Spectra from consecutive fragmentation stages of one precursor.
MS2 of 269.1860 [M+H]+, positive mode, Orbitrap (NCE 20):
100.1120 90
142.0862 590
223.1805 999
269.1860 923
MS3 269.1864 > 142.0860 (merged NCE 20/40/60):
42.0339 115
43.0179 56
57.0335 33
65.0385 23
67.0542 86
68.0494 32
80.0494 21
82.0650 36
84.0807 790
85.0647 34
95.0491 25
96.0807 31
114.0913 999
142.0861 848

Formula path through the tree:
C14H25N2O3+ -(C7H13NO)-> C7H12NO2+
Formula	C14H24N2O3
Smiles	CC1CCN(C(=O)CN2CCCC2(C)C(=O)O)CC1
